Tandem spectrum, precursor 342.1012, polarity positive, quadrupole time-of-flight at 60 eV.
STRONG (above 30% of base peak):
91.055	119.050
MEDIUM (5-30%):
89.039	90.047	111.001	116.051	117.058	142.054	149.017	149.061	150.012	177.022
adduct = [M+H]+
formula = C18H16ClN3O2
smiles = COCc1ccccc1C(=O)Nc1ccn(-c2ccccc2Cl)n1
name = N-[1-(2-chlorophenyl)-1H-pyrazol-3-yl]-2-(methoxymethyl)benzamide
